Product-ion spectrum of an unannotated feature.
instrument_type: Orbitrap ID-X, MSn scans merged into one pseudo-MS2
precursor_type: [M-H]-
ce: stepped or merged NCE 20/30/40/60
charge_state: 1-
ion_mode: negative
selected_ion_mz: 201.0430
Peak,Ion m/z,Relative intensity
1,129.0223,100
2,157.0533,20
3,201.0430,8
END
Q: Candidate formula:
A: C8H11ClN2O2
Q: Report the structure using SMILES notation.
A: CC(C(=O)O)n1nc(C)c(Cl)c1C
Q: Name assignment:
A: 2-(4-chloro-3,5-dimethyl-1H-pyrazol-1-yl)propanoic acid
